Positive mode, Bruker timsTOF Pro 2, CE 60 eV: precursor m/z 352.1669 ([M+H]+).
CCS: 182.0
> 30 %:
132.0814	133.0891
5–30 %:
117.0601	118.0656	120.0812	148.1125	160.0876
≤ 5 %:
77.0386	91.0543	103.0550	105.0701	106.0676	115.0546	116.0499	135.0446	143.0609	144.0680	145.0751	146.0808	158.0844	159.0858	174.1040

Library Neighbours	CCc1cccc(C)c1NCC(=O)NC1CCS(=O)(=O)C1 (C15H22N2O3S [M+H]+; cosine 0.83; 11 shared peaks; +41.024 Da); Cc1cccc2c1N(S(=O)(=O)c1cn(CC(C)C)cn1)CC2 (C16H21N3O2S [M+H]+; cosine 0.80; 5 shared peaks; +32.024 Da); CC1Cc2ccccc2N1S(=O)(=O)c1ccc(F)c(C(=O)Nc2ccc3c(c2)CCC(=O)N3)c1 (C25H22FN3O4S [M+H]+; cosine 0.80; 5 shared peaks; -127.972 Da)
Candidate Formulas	C10H19F6N7 (-2.8 ppm), C11H23FN7O3P (+3.5 ppm), C20H21N3O3 (+3.8 ppm), C12H25N5O5S (+5.6 ppm); 50 CHNOPSFCl formulas within 10 ppm
Formula	C20H21N3O3
Precursor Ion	C20H22N3O3+
Fragments	160.0876 C9H10N3+; 148.1125 C10H14N+; 133.0891 C9H11N+; 132.0814 C9H10N+; 120.0812 C8H10N+
Diagnostic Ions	91.0543 = benzyl/tropylium
Smiles	CCc1cccc(C)c1NCc1noc(C2COc3ccccc3O2)n1
Name	N-{[5-(2,3-dihydro-1,4-benzodioxin-2-yl)-1,2,4-oxadiazol-3-yl]methyl}-2-ethyl-6-methylaniline
